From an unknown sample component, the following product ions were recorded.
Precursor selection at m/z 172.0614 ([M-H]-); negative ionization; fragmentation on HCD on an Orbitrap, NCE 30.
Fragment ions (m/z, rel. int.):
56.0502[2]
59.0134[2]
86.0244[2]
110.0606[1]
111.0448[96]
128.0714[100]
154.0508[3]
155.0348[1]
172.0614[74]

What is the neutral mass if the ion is [M-H]-? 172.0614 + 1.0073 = 173.0687 Da.
Only C7H11NO4 fits within 5 ppm (-0.8 ppm, RDBE 3).
Working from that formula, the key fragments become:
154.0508 C7H8NO3-, loss of water (H2O)
128.0714 C6H10NO2-, loss of carbon dioxide (CO2)
111.0448 C6H7O2-, loss of CH3NO2
Solution: trans-ACPD (C7H11NO4), SMILES NC1(C(=O)O)CCC(C(=O)O)C1.
